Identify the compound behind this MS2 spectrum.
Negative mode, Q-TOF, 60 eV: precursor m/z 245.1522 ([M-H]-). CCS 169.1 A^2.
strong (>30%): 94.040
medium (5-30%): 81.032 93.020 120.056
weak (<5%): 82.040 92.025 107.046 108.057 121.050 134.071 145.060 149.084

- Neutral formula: C12H18N6
- Key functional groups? tertiary amine, piperidine, pyrazole
- Deduced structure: Cn1nccc1CN1CCCCC1c1nc[nH]n1
